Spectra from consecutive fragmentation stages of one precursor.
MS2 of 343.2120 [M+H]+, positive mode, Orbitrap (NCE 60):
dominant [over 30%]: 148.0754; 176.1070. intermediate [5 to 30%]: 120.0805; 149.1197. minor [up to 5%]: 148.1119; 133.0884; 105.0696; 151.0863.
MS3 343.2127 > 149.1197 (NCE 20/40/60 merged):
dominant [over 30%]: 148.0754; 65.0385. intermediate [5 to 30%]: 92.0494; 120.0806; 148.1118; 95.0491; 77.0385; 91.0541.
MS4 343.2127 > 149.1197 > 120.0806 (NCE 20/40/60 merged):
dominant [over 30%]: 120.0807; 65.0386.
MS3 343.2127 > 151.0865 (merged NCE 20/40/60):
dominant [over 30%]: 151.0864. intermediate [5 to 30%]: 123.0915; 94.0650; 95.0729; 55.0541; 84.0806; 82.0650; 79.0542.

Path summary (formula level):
C19H27N4O2+ -(C9H12N3O2)-> C10H15N+ -(C2H5)-> C8H10N+
C19H27N4O2+ -(C11H16N2O)-> C8H11N2O+
- what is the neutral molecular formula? C19H26N4O2
- Known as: 3-{1-[4-(DIETHYLAMINO)BENZOYL]PIPERIDIN-4-YL}-1,2-OXAZOL-5-AMINE
- Proposed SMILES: CCN(CC)c1ccc(C(=O)N2CCC(c3cc(N)on3)CC2)cc1
